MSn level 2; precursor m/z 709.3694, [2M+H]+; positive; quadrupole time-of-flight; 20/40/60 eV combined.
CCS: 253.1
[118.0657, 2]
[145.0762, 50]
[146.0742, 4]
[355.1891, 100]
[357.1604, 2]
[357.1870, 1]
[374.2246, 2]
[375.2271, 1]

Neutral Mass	354.1804
Formula	C18H22N6O2
Precursor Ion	C36H45N12O4+
Fragments	145.0762 C9H9N2+
Rdbe	11
Groups	amide, tertiary amine, benzene ring, pyrrolidine, imidazole
Smiles	n1cn(C)c2ccc(CN3CCC(NC(C)=O)(c4nc(C)no4)C3)cc12
Name	N-[3-(3-methyl-1,2,4-oxadiazol-5-yl)-1-[(1-methyl-1H-1,3-benzodiazol-5-yl)methyl]pyrrolidin-3-yl]acetamide
